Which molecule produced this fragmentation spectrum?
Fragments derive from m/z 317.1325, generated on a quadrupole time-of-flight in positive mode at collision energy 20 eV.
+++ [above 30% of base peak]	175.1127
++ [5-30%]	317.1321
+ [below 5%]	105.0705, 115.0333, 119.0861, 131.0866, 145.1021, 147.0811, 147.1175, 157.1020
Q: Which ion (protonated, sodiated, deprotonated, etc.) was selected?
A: [M+H]+
Q: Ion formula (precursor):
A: C17H21N2O2S+
Q: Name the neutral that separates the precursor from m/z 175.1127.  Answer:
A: C5H6N2OS
Q: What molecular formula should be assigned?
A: C17H20N2O2S
Q: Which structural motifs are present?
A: amide, benzene ring, thiazole
Q: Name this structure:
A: 4-(4-methylphenyl)-N-[(1,3-thiazol-2-yl)methyl]oxane-4-carboxamide
Q: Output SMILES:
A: Cc1ccc(C2(C(=O)NCc3nccs3)CCOCC2)cc1
